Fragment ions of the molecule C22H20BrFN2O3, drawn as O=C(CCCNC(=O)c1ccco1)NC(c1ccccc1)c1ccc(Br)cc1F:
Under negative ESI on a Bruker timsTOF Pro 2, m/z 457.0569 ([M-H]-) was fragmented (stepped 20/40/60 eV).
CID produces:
-----
[78.919,100.0]
[110.024,12.6]
[177.066,53.3]
[260.993,10.1]
[284.980,78.3]
[299.007,34.3]
[410.040,8.8]
[437.051,97.9]
[438.058,5.5]
[439.054,5.1]
[457.057,23.9]
-----
CCS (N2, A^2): 202.2
